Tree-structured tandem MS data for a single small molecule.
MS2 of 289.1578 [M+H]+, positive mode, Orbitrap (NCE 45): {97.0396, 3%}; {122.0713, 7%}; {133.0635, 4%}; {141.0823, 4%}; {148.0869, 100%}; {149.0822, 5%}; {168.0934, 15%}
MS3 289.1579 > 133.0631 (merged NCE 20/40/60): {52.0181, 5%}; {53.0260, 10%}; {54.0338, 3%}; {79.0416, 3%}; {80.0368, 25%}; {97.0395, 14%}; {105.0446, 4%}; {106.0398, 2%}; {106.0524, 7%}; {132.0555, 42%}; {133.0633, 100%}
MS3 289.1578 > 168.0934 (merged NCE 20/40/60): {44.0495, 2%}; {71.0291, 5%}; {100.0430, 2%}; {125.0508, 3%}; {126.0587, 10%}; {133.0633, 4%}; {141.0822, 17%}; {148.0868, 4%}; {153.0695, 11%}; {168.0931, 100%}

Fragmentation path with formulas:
C14H18FN6+ -(C6H7N3)-> C8H11FN3+
{"formula": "C14H17FN6", "smiles": "CCc1ncnc(N2CCN(c3ncccn3)CC2)c1F"}
